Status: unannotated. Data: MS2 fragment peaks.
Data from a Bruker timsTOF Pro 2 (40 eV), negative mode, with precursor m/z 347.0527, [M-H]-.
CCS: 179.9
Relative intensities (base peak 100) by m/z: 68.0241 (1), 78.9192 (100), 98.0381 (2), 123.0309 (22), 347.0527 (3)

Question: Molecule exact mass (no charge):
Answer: 348.0586
Question: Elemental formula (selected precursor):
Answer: C15H16BrN4O-
Question: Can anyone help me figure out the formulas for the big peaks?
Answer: 123.0309 C4H3N4O-; 78.9192 Br-
Question: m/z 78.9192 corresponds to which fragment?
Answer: Br-
Question: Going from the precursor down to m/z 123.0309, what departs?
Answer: C11H13Br
Question: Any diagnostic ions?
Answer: 78.9192 = bromide
Question: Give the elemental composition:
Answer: C15H17BrN4O
Question: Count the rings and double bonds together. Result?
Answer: 9
Question: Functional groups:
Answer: amide; benzene ring; aryl bromide
Question: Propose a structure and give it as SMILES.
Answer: O=C(NCc1nnc[nH]1)C1(c2cccc(Br)c2)CCCC1
